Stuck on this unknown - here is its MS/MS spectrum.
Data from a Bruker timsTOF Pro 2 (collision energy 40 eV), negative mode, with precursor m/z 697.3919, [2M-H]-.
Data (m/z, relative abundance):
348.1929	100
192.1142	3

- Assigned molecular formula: C18H27N3O4
- Structure, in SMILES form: OC(=O)C(CNC(=O)c1cnn(CCC)c1C1CC1)C1CCOCC1
